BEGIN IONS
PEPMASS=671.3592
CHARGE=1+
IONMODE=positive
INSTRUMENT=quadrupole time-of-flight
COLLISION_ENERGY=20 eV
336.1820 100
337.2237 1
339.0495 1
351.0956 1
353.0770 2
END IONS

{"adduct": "[2M+H]+", "formula": "C19H21N5O", "fragments": "336.1820 C19H22N5O+"}
